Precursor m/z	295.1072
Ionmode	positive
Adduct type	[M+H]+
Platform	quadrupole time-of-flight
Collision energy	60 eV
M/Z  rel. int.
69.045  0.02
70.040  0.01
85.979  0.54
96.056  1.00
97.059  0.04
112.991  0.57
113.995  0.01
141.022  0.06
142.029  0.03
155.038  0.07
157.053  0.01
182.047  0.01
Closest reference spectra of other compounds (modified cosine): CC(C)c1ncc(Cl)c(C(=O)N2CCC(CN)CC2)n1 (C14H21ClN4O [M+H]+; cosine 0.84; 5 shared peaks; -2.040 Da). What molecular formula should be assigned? C12H15ClN6O. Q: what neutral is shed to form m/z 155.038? C5H8N4O. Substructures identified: amide, pyrimidine, aryl chloride. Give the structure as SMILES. CC(C)c1ncc(Cl)c(C(=O)NC(C)c2nc[nH]n2)n1.
